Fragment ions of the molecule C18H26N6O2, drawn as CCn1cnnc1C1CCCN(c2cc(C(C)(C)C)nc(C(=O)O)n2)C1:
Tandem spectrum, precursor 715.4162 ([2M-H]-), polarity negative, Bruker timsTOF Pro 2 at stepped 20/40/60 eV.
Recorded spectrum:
285.1843/224 = C15H21N6-, 313.2158/20 = C17H25N6-, 357.2052/1000 = C18H25N6O2-
Ion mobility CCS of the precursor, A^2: 265.9
